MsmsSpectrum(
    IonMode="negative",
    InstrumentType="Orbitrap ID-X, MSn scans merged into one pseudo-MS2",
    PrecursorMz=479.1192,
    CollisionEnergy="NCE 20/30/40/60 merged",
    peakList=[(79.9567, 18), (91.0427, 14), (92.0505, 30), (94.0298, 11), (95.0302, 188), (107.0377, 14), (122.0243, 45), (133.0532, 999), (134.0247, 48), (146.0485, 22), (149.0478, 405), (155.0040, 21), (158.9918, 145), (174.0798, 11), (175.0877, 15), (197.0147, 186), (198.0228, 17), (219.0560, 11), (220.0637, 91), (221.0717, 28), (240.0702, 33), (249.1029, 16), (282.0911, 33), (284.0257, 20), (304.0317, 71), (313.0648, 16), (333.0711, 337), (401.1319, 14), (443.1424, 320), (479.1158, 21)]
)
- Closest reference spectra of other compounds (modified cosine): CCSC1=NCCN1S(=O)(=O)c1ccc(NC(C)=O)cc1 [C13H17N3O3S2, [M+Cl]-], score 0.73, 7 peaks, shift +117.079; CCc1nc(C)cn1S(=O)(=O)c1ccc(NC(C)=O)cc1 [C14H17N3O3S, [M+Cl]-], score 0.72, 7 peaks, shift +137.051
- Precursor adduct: [M+Cl]-
- What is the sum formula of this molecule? C18H28N4O5S2
- Peak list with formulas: 443.1424 C18H27N4O5S2-; 282.0911 C12H16N3O3S-; 240.0702 C11H14NO3S-
- SMILES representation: CC(=O)Nc1ccc(S(=O)(=O)N2CCN(S(=O)(=O)N3CCCCCC3)CC2)cc1
